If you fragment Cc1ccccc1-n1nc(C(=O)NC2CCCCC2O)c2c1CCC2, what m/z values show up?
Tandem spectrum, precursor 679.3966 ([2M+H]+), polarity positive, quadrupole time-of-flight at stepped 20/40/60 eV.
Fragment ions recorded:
m=340.203 h=100 <C20H26N3O2+>
m=322.192 h=9 <C20H24N3O+>
m=243.113 h=4
m=225.103 h=34 <C14H13N2O+>
CCS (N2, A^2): 259.6
